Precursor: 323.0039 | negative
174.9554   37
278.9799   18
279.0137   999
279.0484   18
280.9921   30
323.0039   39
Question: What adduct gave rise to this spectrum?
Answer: [M-H]-
Question: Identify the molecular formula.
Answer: C16H11Cl2FO2
Question: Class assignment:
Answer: Biphenyls and derivatives
Question: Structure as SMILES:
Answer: O=C(O)C1(c2ccc(-c3ccc(Cl)c(Cl)c3)c(F)c2)CC1
Question: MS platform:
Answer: Orbitrap ID-X
Question: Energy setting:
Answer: NCE 15/20/60 merged
